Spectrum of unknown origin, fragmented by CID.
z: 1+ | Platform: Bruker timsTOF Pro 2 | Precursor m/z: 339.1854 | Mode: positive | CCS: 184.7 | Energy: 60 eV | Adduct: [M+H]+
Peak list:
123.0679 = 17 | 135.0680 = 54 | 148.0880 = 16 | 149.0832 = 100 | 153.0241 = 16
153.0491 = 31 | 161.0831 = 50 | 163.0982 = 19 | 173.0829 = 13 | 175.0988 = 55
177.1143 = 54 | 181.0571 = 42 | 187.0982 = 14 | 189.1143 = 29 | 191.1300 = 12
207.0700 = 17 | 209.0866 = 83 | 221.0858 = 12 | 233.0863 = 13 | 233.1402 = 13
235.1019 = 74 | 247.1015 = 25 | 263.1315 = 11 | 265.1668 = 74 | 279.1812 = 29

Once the [M+H]+ adduct is accounted for, M = 339.1854 - 1.0073 = 338.1781 Da.
Elemental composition C16H26N4O2S (+1.4 ppm, RDBE 6), picked from 36 formulas within 10 ppm.
Observed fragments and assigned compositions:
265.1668 C13H21N4O2+, loss of C3H6S
235.1019 C11H15N4S+, loss of C5H12O2
209.0866 C9H13N4S+, loss of C7H14O2
177.1143 C9H13N4+, loss of C7H14O2S
175.0988 C9H11N4+, loss of C7H16O2S
149.0832 C7H9N4+, loss of C9H18O2S
135.0680 C6H7N4+, loss of C10H20O2S
What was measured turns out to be COCC1CN(c2cc(N3CCSCC3)ncn2)CC(C)(C)O1, i.e. C16H26N4O2S.
